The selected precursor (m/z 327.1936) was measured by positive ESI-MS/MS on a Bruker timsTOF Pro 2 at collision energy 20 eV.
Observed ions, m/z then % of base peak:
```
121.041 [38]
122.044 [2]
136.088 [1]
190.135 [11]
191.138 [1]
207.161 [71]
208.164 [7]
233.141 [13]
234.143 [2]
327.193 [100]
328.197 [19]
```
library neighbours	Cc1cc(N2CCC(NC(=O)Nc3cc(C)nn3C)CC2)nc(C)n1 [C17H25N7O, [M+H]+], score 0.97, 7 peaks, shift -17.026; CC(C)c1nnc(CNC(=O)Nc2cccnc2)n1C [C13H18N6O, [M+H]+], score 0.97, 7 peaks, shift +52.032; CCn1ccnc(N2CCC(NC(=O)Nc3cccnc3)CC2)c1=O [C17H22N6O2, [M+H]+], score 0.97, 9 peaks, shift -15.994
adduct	[M+H]+
neutral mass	326.1855
formula	C17H22N6O
smiles	CCc1cc(N2CCC(NC(=O)Nc3cccnc3)CC2)ncn1
